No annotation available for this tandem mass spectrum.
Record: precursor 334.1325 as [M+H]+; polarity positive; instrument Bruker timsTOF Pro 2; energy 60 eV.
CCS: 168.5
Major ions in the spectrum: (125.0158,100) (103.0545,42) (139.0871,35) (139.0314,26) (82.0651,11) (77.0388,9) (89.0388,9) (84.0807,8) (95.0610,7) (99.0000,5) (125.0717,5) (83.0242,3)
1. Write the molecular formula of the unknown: C17H20ClN3O2
2. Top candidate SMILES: c1(C2CCCN(C(=O)CCc3ccc(Cl)cc3)C2)nc(C)no1
3. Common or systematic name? 3-(4-chlorophenyl)-1-[3-(3-methyl-1,2,4-oxadiazol-5-yl)piperidin-1-yl]propan-1-one
